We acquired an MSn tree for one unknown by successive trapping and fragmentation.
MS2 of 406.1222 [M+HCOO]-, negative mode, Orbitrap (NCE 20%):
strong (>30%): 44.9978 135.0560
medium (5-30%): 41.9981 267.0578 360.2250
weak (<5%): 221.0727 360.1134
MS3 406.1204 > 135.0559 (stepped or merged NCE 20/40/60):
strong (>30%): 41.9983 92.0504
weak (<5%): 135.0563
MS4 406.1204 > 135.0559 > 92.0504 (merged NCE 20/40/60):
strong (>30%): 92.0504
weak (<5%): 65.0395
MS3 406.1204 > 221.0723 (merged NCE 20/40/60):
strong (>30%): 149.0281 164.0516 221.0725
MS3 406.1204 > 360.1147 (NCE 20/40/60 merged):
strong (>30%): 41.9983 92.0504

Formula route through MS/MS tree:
C19H18F2N3O5- -(C12H11F2NO4)-> C7H7N2O- -(CHNO)-> C6H6N-
C19H18F2N3O5- -(CH2O2)-> C18H16F2N3O3-
1. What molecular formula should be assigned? C18H17F2N3O3
2. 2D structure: COc1cc(F)c(C2CNC(=O)C2NC(=O)Nc2ccccc2)c(F)c1
